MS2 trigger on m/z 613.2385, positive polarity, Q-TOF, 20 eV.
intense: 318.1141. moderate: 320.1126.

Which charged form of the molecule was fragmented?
[2M+Na]+
Candidate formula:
C15H21NO3S
Peak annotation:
318.1141 C15H21NNaO3S+
